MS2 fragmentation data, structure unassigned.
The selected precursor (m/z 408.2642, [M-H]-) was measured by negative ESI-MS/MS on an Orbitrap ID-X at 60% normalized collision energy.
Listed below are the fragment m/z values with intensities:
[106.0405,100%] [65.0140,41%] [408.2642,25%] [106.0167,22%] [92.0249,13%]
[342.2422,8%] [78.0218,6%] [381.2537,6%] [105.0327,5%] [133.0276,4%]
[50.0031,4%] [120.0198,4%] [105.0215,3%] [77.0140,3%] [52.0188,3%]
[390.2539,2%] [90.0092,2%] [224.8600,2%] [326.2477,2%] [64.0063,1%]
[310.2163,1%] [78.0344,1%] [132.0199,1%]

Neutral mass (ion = [M-H]-): 408.2642 + 1.0073 = 409.2715 Da.
There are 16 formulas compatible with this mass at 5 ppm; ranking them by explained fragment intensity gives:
C25H35N3O2 -3.5 ppm, 99%
C18H32FN9O +0.2 ppm, 92%
C20H36ClN7 -1.5 ppm, 82%
C21H31N9 +3.0 ppm, 77%
Highest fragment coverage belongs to C25H35N3O2, which deviates by -3.5 ppm and has RDBE 10.
Working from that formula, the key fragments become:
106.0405 C5H4N3-, loss of C20H30O2
106.0167 C5H2N2O-, loss of C20H32NO
92.0249 C4H2N3-, loss of C21H32O2
78.0218 C4H2N2-, loss of C21H32NO2
65.0140 C3HN2-, loss of C22H33NO2
Fragmentation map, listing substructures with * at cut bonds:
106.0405 *Cn1cc(C#N)cn1
106.0167 *C(=O)Cn1cc(*)cn1
92.0249 *n1cc(C#N)cn1
78.0218 *Cn1cc(*)cn1
Annotated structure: Zuranolone (C25H35N3O2), CC1(O)CCC2C(CCC3C2CCC2(C)C(C(=O)Cn4cc(C#N)cn4)CCC32)C1
